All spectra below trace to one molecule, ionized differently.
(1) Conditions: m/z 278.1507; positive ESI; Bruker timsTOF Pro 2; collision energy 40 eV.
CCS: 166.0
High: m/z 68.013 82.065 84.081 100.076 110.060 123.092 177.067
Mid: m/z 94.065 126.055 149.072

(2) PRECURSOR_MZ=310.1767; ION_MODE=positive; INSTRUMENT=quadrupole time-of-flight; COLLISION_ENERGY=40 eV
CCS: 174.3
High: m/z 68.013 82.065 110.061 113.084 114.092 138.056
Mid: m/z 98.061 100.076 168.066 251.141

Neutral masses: 309.1696 from 278.1507 as [M+H-CH3OH]+; 309.1694 from 310.1767 as [M+H]+.
{"formula": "C15H23N3O4", "fragments": "from the [M+H]+ precursor, 138.056 C7H8NO2+, 114.092 C6H12NO+, 113.084 C6H11NO+, 82.065 C5H8N+, 68.013 C3H2NO+", "smiles": "CNC(=O)C1(COC)CCCN1C(=O)c1cc(C(C)C)no1"}
